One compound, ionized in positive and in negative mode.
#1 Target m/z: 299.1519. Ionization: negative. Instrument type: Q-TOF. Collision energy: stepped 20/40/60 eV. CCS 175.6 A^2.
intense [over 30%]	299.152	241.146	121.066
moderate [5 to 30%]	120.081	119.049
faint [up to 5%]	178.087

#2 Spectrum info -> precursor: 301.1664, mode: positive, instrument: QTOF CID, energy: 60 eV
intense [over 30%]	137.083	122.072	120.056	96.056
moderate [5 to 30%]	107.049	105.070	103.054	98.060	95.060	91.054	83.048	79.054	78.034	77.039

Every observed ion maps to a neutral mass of 300.1592 from 299.1519 as [M-H]-; 300.1591 from 301.1664 as [M+H]+.
1. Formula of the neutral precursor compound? C16H20N4O2
2. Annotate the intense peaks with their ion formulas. from the [M-H]- precursor, 241.146 C14H17N4-, 121.066 C8H9O-, 120.081 C8H10N-, 119.049 C8H7O-
3. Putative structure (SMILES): c1cc(OCC(=O)NC2CCc3ncnn3C2)cc(C)c1C
